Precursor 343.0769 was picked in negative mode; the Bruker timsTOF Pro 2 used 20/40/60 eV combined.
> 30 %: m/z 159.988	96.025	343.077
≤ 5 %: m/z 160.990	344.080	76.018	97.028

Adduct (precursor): [M-H]-. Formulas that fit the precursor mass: C14H17FN2O5S (-0.1 ppm), C14H17F5O2S (-8.0 ppm), C14H24Cl2FO2P (-9.7 ppm); 103 CHNOPSFCl formulas within 10 ppm. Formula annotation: C14H17FN2O5S. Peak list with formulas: 159.988 C5H3FNO2S-, 96.025 C5H3FN-, 76.018 C5H2N-. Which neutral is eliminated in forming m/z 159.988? C9H13NO3. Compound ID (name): 1-[(5-fluoropyridin-3-yl)sulfonyl]-3-(oxolan-2-yl)pyrrolidine-2-carboxylic acid. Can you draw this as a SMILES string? O=C(O)C1C(C2CCCO2)CCN1S(=O)(=O)c1cncc(F)c1.
